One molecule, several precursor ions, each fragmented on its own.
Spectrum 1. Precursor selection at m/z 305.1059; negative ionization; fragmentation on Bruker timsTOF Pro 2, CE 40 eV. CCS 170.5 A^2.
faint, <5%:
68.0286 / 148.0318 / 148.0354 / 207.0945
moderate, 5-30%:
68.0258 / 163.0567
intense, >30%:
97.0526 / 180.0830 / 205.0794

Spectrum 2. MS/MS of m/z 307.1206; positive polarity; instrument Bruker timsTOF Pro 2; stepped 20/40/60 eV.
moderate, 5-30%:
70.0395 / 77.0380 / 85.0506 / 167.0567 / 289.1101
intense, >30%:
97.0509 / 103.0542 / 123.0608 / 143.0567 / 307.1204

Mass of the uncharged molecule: 306.1132 from 305.1059 as [M-H]-, 306.1133 from 307.1206 as [M+H]+.
Question: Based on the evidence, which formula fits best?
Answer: C14H15FN4O3
Question: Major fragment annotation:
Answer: from the [M-H]- precursor, 180.0830 C10H11FNO-; 163.0567 C10H8FO-; 68.0286 C4H4O-; 68.0258 C2H2N3-
Question: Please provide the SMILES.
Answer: CC(CC(=O)Nc1ncn(CC(=O)O)n1)c1ccc(F)cc1
